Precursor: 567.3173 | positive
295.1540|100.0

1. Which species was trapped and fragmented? [2M+Na]+
2. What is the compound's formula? C15H20N4O
3. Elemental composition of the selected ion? C30H40N8NaO2+
4. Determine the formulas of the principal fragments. 295.1540 C15H20N4NaO+
5. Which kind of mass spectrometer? Bruker timsTOF Pro 2
6. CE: 20/40/60 eV combined
7. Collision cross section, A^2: 238.9
